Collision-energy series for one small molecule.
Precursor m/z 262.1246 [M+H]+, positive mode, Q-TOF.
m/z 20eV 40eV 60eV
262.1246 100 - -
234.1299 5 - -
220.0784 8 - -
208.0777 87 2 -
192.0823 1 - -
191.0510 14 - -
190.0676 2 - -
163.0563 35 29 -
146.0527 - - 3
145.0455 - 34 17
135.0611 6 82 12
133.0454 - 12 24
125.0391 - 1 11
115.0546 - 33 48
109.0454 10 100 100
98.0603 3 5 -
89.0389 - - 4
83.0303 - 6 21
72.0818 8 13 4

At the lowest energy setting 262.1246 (C15H17FNO2+) is the base peak; at the highest, 109.0454 (C7H6F+) is.
Peak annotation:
208.0777 C11H11FNO2+; 191.0510 C11H8FO2+; 163.0563 C10H8FO+; 145.0455 C10H6F+; 135.0611 C9H8F+; 133.0454 C9H6F+; 125.0391 C10H5+; 115.0546 C9H7+
Chemical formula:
C15H16FNO2
Output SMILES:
C=C(C)CN1C(=O)CC(Cc2ccc(F)cc2)C1=O
